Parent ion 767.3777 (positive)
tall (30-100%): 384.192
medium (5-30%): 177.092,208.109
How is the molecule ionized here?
[2M+H]+
Formula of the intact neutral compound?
C21H25N3O4
Q: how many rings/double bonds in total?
11
What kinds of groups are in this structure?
amide, benzene ring, pyrrolidine
Annotation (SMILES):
CCOc1ccc2c(c1)C(NC(=O)c1c[nH]c(C(=O)N3CCCC3)c1)CCO2
Which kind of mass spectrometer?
Bruker timsTOF Pro 2
CE:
20 eV
Collision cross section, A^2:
266.9
